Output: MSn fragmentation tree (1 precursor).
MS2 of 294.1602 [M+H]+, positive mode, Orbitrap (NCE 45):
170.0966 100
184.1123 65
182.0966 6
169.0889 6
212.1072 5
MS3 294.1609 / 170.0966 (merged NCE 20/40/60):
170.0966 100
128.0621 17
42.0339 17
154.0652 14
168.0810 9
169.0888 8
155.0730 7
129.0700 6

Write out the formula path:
C18H20N3O+, minus C6H8N2O gives C12H12N+
1. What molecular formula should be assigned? C18H19N3O
2. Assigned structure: Cc1nccn1CC1CCc2c(c3ccccc3n2C)C1=O
3. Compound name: ondansetron
